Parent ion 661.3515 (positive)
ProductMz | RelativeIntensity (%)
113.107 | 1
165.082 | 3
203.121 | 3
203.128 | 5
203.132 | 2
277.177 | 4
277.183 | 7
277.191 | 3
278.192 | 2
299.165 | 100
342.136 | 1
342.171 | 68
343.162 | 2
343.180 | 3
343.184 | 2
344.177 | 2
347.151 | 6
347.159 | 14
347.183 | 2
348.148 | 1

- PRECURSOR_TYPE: [2M+Na]+
- what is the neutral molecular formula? C16H22FN5O
- Top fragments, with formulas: 342.171 C16H22FN5NaO+; 277.183 C15H22FN4+
- SMILES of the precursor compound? CCn1c(CN2CCCN(C(N)=O)CC2)nc2cc(F)ccc21
- What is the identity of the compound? 4-[(1-ethyl-5-fluoro-1H-1,3-benzodiazol-2-yl)methyl]-1,4-diazepane-1-carboxamide
- Which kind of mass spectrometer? Bruker timsTOF Pro 2
- Which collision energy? 60 eV
- Collision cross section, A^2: 243.9
